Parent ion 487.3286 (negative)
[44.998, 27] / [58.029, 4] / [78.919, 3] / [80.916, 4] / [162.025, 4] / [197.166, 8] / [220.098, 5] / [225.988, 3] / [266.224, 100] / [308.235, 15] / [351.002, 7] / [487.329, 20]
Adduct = [M-H]-
Candidate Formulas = C27H44N4O4 (-0.8 ppm), C27H47ClF2N2O (+2.8 ppm), C20H41F5N8 (-3.2 ppm), C25H49N2O5P (-4.2 ppm); 32 CHNOPSFCl formulas within 5 ppm
Formula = C27H44N4O4
Smiles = C1C(C(=O)NCCCN2CCCCCC2)CCCN1C(=O)CCc1c(C)[nH]c(C(=O)OCC)c1C
Instrument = Orbitrap ID-X
Collision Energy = merged NCE 20/45/60
